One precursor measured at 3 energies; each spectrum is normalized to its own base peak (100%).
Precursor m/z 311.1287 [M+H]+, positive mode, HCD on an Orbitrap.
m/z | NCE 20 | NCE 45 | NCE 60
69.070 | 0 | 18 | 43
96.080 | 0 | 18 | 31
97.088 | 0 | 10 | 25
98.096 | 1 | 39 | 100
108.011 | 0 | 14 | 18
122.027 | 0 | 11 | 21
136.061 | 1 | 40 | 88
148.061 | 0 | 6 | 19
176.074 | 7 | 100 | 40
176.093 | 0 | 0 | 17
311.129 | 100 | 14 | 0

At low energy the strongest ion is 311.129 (C12H19N6O2S+), but at high energy 98.096 (C6H12N+) outgrows it.
Q: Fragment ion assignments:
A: 176.093 C8H10N5+, 176.074 C7H14NO2S+, 148.061 C6H6N5+, 136.061 C5H6N5+, 122.027 C3H8NO2S+, 108.011 C2H6NO2S+, 98.096 C6H12N+, 97.088 C6H11N+
Q: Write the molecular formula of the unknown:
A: C12H18N6O2S
Q: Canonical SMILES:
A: n1cc2c(NCC3CCN(S(C)(=O)=O)CC3)ncnc2[nH]1
